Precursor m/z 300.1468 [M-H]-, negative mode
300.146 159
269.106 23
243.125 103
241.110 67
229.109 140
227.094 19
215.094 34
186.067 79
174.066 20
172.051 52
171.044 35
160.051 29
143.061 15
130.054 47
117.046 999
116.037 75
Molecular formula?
C15H19N5O2
Tentative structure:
CNC(=O)CN1CCN(C(=O)c2ccc3cc[nH]c3n2)CC1
Which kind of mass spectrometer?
Bruker timsTOF Pro 2
CE:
40 eV
CCS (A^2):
177.0
